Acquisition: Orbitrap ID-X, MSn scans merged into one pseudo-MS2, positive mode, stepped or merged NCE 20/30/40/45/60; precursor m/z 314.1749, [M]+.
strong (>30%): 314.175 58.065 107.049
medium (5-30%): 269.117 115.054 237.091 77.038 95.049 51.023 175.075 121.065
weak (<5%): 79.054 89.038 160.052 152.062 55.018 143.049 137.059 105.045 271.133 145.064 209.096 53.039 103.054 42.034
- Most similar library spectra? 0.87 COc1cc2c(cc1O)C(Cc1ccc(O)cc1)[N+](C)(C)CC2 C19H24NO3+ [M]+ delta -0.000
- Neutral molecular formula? C19H24NO3+
- Assign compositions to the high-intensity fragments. 269.117 C17H17O3+; 107.049 C7H7O+; 58.065 C3H8N+
- Metabolite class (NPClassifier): Alkaloids / Tyrosine alkaloids
- Best-matching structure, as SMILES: COc1cc2c(cc1O)CC[N+](C)(C)C2Cc1ccc(O)cc1
- Can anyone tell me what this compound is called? Lotusine
- Detected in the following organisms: Nelumbo nucifera, Magnolia officinalis
